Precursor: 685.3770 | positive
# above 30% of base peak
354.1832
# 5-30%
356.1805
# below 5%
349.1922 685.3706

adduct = [2M+Na]+
neutral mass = 331.1930
formula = C15H29N3O3S
precursor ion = C30H58N6NaO6S2+
instrument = Bruker timsTOF Pro 2
collision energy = 20 eV
ccs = 258.5
